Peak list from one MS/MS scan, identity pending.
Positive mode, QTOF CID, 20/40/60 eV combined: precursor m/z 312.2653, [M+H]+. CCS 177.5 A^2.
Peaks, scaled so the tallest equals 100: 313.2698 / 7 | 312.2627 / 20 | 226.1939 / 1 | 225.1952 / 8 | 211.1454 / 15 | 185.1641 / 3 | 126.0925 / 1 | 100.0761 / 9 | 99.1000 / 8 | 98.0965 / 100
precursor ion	C17H34N3O2+
formula	C17H33N3O2
rdbe	3
groups	tertiary amine, urea, piperidine, morpholine
smiles	CCC(CC)CNC(=O)N1CCC(CN2CCOCC2)CC1
